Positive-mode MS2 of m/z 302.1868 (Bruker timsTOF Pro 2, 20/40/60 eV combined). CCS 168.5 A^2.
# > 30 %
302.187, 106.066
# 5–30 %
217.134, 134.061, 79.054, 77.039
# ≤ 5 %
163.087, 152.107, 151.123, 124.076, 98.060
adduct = [M+H]+
formula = C17H23N3O2
smiles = Cc1cnc(C(=O)N2CCCC(N3CCCC3=O)C2)c(C)c1
